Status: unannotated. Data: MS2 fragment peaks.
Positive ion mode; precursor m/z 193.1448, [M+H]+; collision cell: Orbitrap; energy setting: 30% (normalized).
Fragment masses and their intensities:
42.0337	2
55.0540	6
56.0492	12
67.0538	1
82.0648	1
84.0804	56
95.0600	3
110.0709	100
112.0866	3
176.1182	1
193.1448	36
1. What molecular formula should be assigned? C10H16N4
2. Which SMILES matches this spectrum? Cc1cc(NC2CCNCC2)ncn1
